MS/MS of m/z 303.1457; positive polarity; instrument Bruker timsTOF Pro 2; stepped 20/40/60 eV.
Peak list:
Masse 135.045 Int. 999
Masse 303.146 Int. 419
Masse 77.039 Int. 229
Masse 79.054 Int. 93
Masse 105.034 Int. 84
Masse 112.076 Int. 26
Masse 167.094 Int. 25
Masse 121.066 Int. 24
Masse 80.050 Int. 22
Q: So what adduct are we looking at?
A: [M+H]+
Q: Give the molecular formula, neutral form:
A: C15H18N4O3
Q: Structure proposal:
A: COC1CN(Cc2cccc3c2OCO3)CC1c1c[nH]nn1
Q: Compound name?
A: 4-[(3S,4S)-1-[(1,3-dioxaindan-4-yl)methyl]-4-methoxypyrrolidin-3-yl]-1H-1,2,3-triazole
